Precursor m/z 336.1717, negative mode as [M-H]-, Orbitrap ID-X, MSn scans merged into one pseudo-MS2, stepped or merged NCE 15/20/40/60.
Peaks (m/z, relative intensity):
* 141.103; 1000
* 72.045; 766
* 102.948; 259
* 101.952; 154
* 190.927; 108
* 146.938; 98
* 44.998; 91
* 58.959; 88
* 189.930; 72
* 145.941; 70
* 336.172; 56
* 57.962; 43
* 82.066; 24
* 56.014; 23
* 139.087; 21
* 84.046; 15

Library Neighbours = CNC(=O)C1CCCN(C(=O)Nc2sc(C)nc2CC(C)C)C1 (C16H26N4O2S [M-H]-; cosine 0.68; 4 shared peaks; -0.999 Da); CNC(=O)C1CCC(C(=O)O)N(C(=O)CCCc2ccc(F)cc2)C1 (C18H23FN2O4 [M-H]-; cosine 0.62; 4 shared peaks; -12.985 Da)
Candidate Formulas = C20H23N3O2 (-0.1 ppm), C11H25FN7O2P (-0.5 ppm), C17H24FN3O3 (-3.5 ppm); 14 CHNOPSFCl formulas within 5 ppm
Formula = C17H24FN3O3
Fragments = 141.103 C7H13N2O-; 72.045 C3H6NO-
Smiles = CCOc1ccc(CNC(=O)N2CCCC(C(=O)NC)C2)cc1F
